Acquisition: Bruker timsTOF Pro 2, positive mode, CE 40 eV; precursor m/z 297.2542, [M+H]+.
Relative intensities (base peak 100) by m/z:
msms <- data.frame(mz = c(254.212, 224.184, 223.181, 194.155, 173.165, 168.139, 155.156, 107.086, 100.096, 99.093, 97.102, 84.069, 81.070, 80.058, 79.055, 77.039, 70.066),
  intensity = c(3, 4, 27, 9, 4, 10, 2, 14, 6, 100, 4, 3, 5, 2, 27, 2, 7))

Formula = C17H32N2O2
Smiles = CC(C)(O)CCN1CCN(C(=O)CCC2CCCC2)CC1
